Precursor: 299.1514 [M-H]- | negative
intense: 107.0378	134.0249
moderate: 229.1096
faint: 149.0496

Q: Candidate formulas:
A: C16H20N4O2 (+0.2 ppm), C11H20F4N4O (+4.5 ppm), C14H25N2O3P (-5.3 ppm), C13H26F2O3S (+5.3 ppm); 28 CHNOPSFCl formulas within 10 ppm
Q: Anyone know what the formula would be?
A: C16H20N4O2
Q: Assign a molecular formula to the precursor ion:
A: C16H19N4O2-
Q: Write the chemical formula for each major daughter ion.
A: 229.1096 C12H13N4O-; 134.0249 C7H4NO2-
Q: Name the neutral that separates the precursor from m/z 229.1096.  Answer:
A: C4H6O
Q: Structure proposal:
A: CC(=O)Nc1ccccc1OCc1nnc(C2CCC2)n1C
Q: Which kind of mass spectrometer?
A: Bruker timsTOF Pro 2
Q: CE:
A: 40 eV
Q: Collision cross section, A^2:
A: 176.3
